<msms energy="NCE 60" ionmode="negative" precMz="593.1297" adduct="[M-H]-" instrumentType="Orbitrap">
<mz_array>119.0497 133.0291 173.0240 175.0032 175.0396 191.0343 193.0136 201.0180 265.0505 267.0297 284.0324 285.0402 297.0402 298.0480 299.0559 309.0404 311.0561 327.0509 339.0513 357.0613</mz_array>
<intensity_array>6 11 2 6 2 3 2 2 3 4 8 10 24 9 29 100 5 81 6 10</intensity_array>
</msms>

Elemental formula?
C30H26O13
Pathway, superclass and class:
Shikimates and Phenylpropanoids; Flavonoids; Flavones
Known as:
Orientin-2''-O-p-trans-coumarate
Best-matching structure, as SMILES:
O=C(C=Cc1ccc(O)cc1)OC1C(c2c(O)cc(O)c3c(=O)cc(-c4ccc(O)c(O)c4)oc23)OC(CO)C(O)C1O
